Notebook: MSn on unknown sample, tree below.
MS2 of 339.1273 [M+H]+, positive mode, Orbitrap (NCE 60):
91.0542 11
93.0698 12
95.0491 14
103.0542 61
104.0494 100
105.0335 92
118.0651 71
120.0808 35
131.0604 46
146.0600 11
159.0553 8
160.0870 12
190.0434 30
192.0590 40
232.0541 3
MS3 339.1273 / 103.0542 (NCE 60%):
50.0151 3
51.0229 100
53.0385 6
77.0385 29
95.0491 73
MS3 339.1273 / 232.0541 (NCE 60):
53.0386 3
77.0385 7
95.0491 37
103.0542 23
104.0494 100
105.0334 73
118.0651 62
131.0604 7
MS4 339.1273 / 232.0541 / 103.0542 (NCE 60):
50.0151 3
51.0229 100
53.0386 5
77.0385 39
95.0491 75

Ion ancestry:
C18H19N4OS+, minus C7H9N gives C11H10N3OS+
Deduce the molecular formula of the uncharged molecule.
C18H18N4OS
Best-matching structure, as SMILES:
Cc1ccc(NC(=O)CSc2nnc(-c3ccccc3)n2C)cc1
